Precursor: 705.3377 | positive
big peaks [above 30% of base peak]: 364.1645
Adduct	[2M+Na]+
Formula	C19H23N3O3
Instrument	Bruker timsTOF Pro 2
Collision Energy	60 eV
Ccs	278.6
